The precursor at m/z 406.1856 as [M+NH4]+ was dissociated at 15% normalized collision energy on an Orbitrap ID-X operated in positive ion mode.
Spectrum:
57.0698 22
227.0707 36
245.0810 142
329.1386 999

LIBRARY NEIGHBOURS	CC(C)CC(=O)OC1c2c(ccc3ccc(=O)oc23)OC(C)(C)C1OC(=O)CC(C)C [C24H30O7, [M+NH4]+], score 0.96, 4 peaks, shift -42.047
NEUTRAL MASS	388.1522
FORMULA	C21H24O7
RDBE	10
CLASS	Phenylpropanoids and polyketides > Coumarins and derivatives > Pyranocoumarins
NAME	Visnadine
SMILES	CCC(C)C(=O)OC1C(OC(C)=O)c2c(ccc3ccc(=O)oc23)OC1(C)C
